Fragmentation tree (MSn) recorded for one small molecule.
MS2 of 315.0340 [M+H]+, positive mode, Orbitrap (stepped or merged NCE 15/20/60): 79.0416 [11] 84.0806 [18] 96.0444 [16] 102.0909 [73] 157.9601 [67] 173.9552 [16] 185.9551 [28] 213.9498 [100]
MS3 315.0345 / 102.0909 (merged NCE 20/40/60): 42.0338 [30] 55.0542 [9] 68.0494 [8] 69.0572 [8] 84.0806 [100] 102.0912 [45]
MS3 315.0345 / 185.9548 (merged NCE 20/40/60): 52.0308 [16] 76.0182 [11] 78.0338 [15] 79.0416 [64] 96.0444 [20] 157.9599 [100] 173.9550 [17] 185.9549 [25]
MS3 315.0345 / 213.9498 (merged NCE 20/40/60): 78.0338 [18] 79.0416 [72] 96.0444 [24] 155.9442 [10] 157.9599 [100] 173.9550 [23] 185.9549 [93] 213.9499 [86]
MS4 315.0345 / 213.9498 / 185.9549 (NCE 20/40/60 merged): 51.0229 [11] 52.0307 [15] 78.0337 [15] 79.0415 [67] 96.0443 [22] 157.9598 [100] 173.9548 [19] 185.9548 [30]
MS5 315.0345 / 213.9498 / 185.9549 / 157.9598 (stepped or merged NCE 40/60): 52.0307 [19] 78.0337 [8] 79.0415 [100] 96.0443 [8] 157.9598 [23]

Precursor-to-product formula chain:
C12H16BrN2O3+, minus C7H4BrNO2 gives C5H12NO+
C12H16BrN2O3+, minus C6H11NO2 gives C6H5BrNO+
C12H16BrN2O3+, minus C5H11NO gives C7H5BrNO2+, minus CO gives C6H5BrNO+, minus CO gives C5H5BrN+
formula: C12H15BrN2O3
smiles: CCC1(O)CN(C(=O)Cn2cc(Br)ccc2=O)C1
